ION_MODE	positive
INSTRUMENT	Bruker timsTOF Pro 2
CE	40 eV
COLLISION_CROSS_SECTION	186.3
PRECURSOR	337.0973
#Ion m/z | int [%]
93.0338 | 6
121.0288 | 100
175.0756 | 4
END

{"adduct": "[M+H]+", "formula": "C14H16N4O4S", "groups": "amide; sulfone; benzene ring", "name": "4-(cyclopropylmethoxy)-N-(5-methanesulfonyl-4H-1,2,4-triazol-3-yl)benzamide", "smiles": "CS(=O)(=O)c1nnc(NC(=O)c2ccc(OCC3CC3)cc2)[nH]1"}
